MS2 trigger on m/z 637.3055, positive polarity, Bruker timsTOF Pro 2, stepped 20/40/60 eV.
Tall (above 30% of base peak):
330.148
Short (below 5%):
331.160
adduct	[2M+Na]+
formula	C17H22FNO3
fragments	330.148 C17H22FNNaO3+
